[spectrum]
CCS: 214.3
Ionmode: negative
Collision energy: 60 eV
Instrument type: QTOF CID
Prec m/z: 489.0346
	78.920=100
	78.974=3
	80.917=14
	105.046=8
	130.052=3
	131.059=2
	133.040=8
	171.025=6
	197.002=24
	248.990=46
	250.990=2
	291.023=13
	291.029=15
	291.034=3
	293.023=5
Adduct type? [M-H]-. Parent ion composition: C19H18BrN6O3S-. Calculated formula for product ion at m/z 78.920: Br-. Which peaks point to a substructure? 78.920 = bromide. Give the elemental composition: C19H19BrN6O3S. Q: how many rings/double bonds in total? 13. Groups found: sulfonamide, urea, benzene ring, aryl bromide. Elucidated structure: NS(=O)(=O)c1ccc(NC(=O)N2CCn3c(Cc4cccc(Br)c4)nnc3C2)cc1.
